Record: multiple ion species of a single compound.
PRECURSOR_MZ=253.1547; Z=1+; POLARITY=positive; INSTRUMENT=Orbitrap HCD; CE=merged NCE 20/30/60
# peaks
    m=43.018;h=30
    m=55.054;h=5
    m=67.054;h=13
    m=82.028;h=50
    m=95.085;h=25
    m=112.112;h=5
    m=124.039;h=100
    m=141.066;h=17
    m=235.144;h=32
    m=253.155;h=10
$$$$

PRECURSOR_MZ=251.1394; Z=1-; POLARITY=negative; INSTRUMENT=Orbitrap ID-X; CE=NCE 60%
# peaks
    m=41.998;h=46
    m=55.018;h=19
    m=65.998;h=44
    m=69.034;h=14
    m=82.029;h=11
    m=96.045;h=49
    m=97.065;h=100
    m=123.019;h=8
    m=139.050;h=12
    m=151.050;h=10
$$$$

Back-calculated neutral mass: 252.1474 from 253.1547 as [M+H]+, 252.1467 from 251.1394 as [M-H]-.
Question: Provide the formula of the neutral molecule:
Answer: C13H20N2O3
Question: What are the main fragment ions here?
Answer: from the [M-H]- precursor, 97.065 C6H9O-; 96.045 C5H6NO-; 69.034 C4H5O-; 55.018 C3H3O-; 41.998 CNO-
Question: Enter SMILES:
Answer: Cc1noc(C)c1C(=O)NCC1(CO)CCCC1
